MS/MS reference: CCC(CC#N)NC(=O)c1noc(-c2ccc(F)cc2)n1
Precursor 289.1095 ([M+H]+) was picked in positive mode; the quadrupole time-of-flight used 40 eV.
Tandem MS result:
strong, > 30 %: 123.025, 95.030
medium, 5–30 %: 82.067
weak, ≤ 5 %: 75.024, 74.016
CCS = 168.3
